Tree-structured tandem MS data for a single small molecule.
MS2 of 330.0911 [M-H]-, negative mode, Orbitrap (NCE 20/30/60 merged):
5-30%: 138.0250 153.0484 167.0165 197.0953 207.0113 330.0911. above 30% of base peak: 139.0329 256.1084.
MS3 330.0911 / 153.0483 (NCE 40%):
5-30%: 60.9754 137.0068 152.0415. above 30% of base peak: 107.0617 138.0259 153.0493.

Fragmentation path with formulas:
C16H16N3O3S-, minus C9H7NO3 gives C7H9N2S-
1. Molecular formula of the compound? C16H17N3O3S
2. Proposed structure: COC(=O)c1cccc(NC(=O)CSc2cc(C)nc(C)n2)c1
